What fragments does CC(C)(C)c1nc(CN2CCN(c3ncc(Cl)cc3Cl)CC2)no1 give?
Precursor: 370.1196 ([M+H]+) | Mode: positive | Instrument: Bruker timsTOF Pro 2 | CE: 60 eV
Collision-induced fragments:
82.0655	14 C5H8N+
98.0843	24 C5H10N2+
145.9564	100 C5H2Cl2N+
153.0227	16
161.9832	16
162.9831	18 C5H5Cl2N2+
172.9676	28 C6H3Cl2N2+
174.9833	24 C6H5Cl2N2+
186.9831	76 C7H5Cl2N2+
188.9987	89 C7H7Cl2N2+
199.9914	18
200.9984	21 C8H7Cl2N2+
213.9942	50 C8H6Cl2N3+
215.0149	80 C9H9Cl2N2+
228.0096	11 C9H8Cl2N3+
229.0175	30
